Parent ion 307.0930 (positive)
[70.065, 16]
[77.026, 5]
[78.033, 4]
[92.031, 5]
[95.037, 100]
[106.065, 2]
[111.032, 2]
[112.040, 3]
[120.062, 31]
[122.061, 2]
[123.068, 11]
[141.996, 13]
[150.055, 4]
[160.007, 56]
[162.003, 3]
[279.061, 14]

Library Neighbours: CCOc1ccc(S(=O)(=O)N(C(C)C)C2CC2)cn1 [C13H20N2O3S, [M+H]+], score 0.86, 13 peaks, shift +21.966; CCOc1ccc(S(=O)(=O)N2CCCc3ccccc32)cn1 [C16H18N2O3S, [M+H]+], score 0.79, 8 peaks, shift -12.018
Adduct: [M+H]+
Candidate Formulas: C12H14ClF3N4 (-0.6 ppm), C12H16F2N2O3S (+2.5 ppm), C7H19FN4O4S2 (+8.3 ppm); 64 CHNOPSFCl formulas within 10 ppm
Formula: C12H16F2N2O3S
Fragments: 279.061 C10H13F2N2O3S+, 160.007 C5H6NO3S+, 123.068 C7H9NO+, 120.062 C5H8F2N+, 95.037 C5H5NO+, 92.031 C3H4F2N+, 77.026 C5H3N+, 70.065 C4H8N+
Rdbe: 5
Groups: sulfonamide, pyridine
Smiles: CCOc1ccc(S(=O)(=O)N(CC(F)F)C2CC2)cn1
Instrument: Bruker timsTOF Pro 2
Collision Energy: 40 eV
Ccs: 163.6
